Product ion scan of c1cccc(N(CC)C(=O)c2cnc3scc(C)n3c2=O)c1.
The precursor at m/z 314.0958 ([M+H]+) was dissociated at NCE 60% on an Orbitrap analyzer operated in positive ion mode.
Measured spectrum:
98.0057:3 125.0166:20[C5H5N2S+] 143.0271:100 193.0065:19[C8H5N2O2S+] 211.0171:22
